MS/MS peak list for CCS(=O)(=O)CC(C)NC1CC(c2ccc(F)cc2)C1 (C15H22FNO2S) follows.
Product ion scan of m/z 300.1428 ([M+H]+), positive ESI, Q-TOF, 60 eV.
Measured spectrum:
    {83.0296, 11}
    {109.0457, 100}
    {127.0548, 7}
    {128.0629, 9}
    {129.0699, 4}
    {133.0459, 13}
    {134.0535, 15}
Collision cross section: 172.0
